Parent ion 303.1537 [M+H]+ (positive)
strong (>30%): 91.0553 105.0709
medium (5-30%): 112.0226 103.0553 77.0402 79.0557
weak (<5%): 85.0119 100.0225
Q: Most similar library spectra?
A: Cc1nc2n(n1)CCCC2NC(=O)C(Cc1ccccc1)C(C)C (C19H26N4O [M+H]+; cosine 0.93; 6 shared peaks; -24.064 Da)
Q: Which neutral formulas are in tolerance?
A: C12H17F3N6 (-0.8 ppm), C15H27O2PS (-1.7 ppm), C11H21F3N2O4 (+3.6 ppm), C17H22N2OS (+3.8 ppm), C10H23FN2O7 (-8.3 ppm); 33 CHNOPSFCl formulas within 10 ppm
Q: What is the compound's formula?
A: C17H22N2OS
Q: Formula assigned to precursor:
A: C17H23N2OS+
Q: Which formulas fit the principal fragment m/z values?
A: 112.0226 C5H6NS+; 103.0553 C8H7+; 100.0225 C4H6NS+; 91.0553 C7H7+; 79.0557 C6H7+; 77.0402 C6H5+
Q: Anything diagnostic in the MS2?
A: 91.0553 = benzyl/tropylium, 77.0402 = phenyl
Q: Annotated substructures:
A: amide, benzene ring, thiazole
Q: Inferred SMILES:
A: CCC(C)C(C(=O)NCCc1cscn1)c1ccccc1
Q: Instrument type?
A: Bruker timsTOF Pro 2
Q: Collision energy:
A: 60 eV
Q: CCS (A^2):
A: 174.7
